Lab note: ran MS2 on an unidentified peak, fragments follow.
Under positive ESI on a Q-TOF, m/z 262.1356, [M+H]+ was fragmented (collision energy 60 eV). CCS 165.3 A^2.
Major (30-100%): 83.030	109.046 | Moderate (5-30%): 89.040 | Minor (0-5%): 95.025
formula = C14H16FN3O
name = N-[(4-fluorophenyl)methyl]-1-(propan-2-yl)-1H-pyrazole-4-carboxamide
smiles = CC(C)n1cc(C(=O)NCc2ccc(F)cc2)cn1
